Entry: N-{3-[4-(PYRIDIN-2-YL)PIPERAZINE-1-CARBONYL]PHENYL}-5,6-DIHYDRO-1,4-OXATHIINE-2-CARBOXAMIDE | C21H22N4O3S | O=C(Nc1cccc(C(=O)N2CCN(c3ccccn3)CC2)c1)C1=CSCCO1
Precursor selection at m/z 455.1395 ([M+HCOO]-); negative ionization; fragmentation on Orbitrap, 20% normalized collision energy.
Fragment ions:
strong (>30%): 409.1339 [C21H21N4O3S-]
medium (5-30%): 44.9976 72.9746
weak (<5%): 321.0099
